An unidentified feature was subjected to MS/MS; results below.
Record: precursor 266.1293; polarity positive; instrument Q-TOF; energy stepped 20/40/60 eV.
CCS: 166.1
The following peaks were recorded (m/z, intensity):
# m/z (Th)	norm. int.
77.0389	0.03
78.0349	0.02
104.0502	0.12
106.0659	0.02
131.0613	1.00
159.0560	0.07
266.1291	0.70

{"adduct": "[M+H]+", "neutral_mass": "265.1215", "precursor_ion": "C16H16N3O+", "fragments": "159.0560 C9H7N2O+; 131.0613 C8H7N2+; 104.0502 C7H6N+", "diagnostic_ions": "77.0389 = phenyl", "formula": "C16H15N3O", "rdbe": "11", "groups": "amide; benzene ring; pyridine", "smiles": "CN(C(=O)Cc1c[nH]c2ncccc12)c1ccccc1"}
